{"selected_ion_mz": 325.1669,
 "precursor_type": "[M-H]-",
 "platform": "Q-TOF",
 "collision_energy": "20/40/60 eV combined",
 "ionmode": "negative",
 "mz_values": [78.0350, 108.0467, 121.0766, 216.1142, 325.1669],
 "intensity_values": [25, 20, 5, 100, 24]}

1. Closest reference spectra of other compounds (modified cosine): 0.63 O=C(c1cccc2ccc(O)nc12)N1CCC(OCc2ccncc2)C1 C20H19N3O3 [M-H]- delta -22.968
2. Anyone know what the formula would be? C18H22N4O2
3. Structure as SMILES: C1(OCc2ccncc2)CCN(C(=O)c2[nH]nc3c2CCCC3)C1
